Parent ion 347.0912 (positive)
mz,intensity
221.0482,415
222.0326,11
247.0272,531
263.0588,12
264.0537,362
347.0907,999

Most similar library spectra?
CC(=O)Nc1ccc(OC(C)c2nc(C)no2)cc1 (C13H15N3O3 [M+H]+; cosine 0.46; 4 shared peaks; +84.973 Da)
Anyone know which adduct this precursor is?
[M+H]+
Suggest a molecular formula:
C16H15ClN4O3
Structure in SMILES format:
N1CC(NC(=O)Nc2ccnc(Oc3ccccc3Cl)c2)CC1=O
Assigned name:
1-[2-(2-chlorophenoxy)pyridin-4-yl]-3-(5-oxopyrrolidin-3-yl)urea
Instrument:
Bruker timsTOF Pro 2
Collision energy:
20 eV
Collision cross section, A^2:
184.7
